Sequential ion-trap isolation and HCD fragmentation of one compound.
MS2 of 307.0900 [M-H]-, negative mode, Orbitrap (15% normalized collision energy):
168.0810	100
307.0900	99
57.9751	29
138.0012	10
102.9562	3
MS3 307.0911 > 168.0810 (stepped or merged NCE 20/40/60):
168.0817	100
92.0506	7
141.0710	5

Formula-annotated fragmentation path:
C18H15N2OS- -(C6H5NOS)-> C12H10N-
{"formula": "C18H16N2OS", "smiles": "S=C(NCc1ccco1)Nc1ccc(-c2ccccc2)cc1"}
